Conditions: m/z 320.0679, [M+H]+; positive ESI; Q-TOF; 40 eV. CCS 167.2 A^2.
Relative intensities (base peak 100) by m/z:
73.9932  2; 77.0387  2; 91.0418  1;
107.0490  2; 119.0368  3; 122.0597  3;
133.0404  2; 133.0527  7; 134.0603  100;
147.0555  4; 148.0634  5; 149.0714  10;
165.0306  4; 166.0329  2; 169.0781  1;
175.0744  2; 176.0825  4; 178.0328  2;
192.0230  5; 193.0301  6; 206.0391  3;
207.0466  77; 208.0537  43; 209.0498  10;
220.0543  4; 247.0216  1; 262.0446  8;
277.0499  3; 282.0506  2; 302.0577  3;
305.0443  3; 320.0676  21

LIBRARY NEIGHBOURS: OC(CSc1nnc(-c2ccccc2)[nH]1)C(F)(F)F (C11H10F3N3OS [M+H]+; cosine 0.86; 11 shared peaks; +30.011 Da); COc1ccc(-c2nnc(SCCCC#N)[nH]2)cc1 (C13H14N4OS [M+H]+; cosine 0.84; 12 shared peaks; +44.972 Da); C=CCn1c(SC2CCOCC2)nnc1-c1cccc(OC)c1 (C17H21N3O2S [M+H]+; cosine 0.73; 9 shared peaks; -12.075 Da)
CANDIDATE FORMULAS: C12H12F3N3O2S (+1.2 ppm), C17H9F4NO (-4.4 ppm), C11H17ClF3NO2S (-4.5 ppm); 72 CHNOPSFCl formulas within 10 ppm
FORMULA: C12H12F3N3O2S
PRECURSOR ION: C12H13F3N3O2S+
FRAGMENTS: 305.0443 C11H10F3N3O2S+; 262.0446 C12H9FN3OS+; 220.0543 C10H10N3OS+; 208.0537 C9H10N3OS+; 192.0230 C8H6N3OS+
RDBE: 7
SMILES: COc1ccc(-c2nnc(SCC(O)C(F)(F)F)[nH]2)cc1
NAME: 1,1,1-trifluoro-3-{[5-(4-methoxyphenyl)-4H-1,2,4-triazol-3-yl]sulfanyl}propan-2-ol
